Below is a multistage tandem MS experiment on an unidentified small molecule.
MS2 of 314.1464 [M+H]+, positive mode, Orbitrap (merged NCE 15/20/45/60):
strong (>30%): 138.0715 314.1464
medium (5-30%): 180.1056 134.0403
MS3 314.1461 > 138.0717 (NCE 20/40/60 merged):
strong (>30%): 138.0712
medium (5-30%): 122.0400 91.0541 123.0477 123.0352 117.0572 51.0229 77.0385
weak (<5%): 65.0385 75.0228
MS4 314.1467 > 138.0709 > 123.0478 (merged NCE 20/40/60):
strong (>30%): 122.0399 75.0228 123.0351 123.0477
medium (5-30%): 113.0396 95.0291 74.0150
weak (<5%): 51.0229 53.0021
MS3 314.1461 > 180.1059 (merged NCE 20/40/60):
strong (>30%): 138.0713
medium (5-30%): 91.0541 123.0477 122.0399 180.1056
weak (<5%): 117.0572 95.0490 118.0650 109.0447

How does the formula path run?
C18H18F2N3+ -(C10H9FN2)-> C8H9FN+ -(CH3)-> C7H6FN+
C18H18F2N3+ -(C8H5FN)-> C10H13FN2+
Predicted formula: C18H17F2N3. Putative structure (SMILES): N#Cc1ccc(CN2CCN(c3ccccc3F)CC2)c(F)c1. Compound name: 3-fluoro-4-{[4-(2-fluorophenyl)piperazin-1-yl]methyl}benzonitrile.
